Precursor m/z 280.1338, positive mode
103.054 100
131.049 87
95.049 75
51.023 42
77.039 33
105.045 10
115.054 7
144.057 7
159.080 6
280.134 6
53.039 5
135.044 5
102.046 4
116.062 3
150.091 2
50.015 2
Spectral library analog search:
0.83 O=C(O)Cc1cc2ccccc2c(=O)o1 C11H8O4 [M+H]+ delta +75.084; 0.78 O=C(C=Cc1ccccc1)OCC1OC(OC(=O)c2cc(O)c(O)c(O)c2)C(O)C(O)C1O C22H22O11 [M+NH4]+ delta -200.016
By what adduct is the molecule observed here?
[M+H-H2O]+
Monoisotopic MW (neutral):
297.1365
What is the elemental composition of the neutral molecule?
C18H19NO3
What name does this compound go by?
(-)-aegeline
Structure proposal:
COc1ccc(C(O)CNC(=O)C=Cc2ccccc2)cc1
Which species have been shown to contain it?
Aegle marmelos, Zanthoxylum coriaceum, Zanthoxylum acuminatum
MS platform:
Orbitrap ID-X, MSn scans merged into one pseudo-MS2
Energy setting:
stepped or merged NCE 15/20/40/60
